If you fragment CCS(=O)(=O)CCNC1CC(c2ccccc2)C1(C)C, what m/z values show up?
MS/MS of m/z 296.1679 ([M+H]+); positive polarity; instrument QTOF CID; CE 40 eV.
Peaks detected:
strong (>30%): 117.071
medium (5-30%): 131.086 115.055 91.055
weak (<5%): 159.117 130.078 129.070 105.071
